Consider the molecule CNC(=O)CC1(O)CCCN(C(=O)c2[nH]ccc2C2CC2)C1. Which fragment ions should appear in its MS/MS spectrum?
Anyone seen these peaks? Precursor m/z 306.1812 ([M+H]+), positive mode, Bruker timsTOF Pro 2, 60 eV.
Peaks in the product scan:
m/e|Rel. Int.
77.0390|8
79.0545|9
80.0498|6
81.0578|5
82.0654|3
96.0813|100
106.0654|10
124.0765|6
126.0923|2
155.1187|2
